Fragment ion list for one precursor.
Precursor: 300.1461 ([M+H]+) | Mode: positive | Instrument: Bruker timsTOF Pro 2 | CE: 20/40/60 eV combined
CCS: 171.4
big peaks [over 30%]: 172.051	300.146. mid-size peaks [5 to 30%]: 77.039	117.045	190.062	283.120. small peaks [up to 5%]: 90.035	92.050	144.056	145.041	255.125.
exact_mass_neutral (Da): 299.1382
Formula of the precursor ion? C15H18N5O2+
Determine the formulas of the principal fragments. 283.120 C15H15N4O2+; 172.051 C9H6N3O+; 117.045 C7H5N2+
Annotation, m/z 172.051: C9H6N3O+
What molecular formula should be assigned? C15H17N5O2
Functional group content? amide; benzene ring; pyrrolidine
Please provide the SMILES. CC1CN(C(=O)c2ncn(-c3ccccc3)n2)CC1C(N)=O
Identity: (3S,4S)-4-methyl-1-(1-phenyl-1H-1,2,4-triazole-3-carbonyl)pyrrolidine-3-carboxamide
